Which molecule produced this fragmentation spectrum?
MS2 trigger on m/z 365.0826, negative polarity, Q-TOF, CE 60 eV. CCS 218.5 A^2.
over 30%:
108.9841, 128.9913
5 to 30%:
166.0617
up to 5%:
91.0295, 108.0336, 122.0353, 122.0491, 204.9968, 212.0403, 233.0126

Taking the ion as [M-H]-, the neutral mass is 365.0826 + 1.0073 = 366.0899 Da.
Taking C16H16ClFN4O3 from the 147 candidates at 10 ppm (+1.0 ppm error, RDBE 10).
Taking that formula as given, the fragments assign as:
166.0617 C7H8N3O2-, loss of C9H7ClFNO
128.9913 C6H3ClF-, loss of C10H12N4O3
108.9841 C6H2Cl-, loss of C10H13FN4O3
Interpreted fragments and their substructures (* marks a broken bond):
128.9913 *c1ccc(Cl)cc1F
108.9841 *c1ccc(Cl)cc1*
With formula C16H16ClFN4O3, the structure that explains the spectrum is c1cc(Cl)cc(F)c1C(=O)N1CCN(C(=O)c2cc(O)n(C)n2)CC1.
